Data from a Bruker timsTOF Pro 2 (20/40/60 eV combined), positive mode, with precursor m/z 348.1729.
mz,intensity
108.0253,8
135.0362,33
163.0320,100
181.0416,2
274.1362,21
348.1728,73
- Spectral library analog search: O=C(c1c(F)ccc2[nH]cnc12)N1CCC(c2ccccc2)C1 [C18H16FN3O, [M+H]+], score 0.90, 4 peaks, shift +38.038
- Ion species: [M+H]+
- What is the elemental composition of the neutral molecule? C18H22FN3O3
- Peak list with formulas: 274.1362 C15H17FN3O+; 163.0320 C8H4FN2O+; 135.0362 C7H4FN2+
- What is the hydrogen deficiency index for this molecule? 9
- Structural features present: ester; amide; benzene ring; pyrrolidine; imidazole; aryl fluoride
- Common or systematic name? ethyl 1-(6-fluoro-1H-1,3-benzodiazole-4-carbonyl)-3-(propan-2-yl)pyrrolidine-3-carboxylate
- Translate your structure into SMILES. O(CC)C(=O)C1(C(C)C)CCN(C(=O)c2cc(F)cc3[nH]cnc23)C1
